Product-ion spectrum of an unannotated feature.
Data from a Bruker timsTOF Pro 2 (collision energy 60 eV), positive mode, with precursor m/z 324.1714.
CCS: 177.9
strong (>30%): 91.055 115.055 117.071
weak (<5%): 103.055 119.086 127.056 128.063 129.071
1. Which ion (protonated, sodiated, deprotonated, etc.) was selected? [M+H]+
2. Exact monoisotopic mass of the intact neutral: 323.1634
3. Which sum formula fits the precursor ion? C19H22N3O2+
4. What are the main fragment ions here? 128.063 C10H8+, 117.071 C9H9+, 115.055 C9H7+, 91.055 C7H7+
5. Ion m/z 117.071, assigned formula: C9H9+
6. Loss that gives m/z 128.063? C9H14N3O2
7. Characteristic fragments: 91.055 = benzyl/tropylium
8. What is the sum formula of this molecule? C19H21N3O2
9. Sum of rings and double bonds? 11
10. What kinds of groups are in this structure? nitrile, benzene ring
11. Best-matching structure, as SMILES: CCc1nn(Cc2cccc3c2CCOC3)c(=O)c(C#N)c1CC
